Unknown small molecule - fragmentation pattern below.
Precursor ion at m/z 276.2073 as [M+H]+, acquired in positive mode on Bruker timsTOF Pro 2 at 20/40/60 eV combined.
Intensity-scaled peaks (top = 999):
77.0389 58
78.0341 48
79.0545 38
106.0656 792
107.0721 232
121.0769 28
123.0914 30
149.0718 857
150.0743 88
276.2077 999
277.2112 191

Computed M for [M+H]+: 276.2073 - 1.0073 = 275.2000
A 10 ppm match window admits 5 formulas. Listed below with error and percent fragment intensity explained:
C16H25N3O +0.9 ppm, 78%
C13H26FN3O2 -3.2 ppm, 0%
C14H30NO2P -5.1 ppm, 0%
C9H22FN9 +6.6 ppm, 3%
Result: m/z 149.0718 explained (C8H9N2O+, C16H25N3O); not explained (C9H22FN9).
The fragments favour C16H25N3O (+0.9 ppm; RDBE 6).
Breaking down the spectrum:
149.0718 C8H9N2O+, loss of C8H17N
123.0914 C7H11N2+, loss of C9H15NO
106.0656 C7H8N+, loss of C9H18N2O
78.0341 C5H4N+, loss of C11H22N2O
77.0389 C6H5+, loss of C10H21N3O
Substructures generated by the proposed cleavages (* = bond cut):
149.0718 *C(=O)NCc1cccnc1C
123.0914 *NCc1cccnc1C
106.0656 *Cc1cccnc1C
78.0341 *c1cccnc1*
ID: Cc1ncccc1CNC(=O)NC1CC1CC(C)(C)C  FORMULA: C16H25N3O
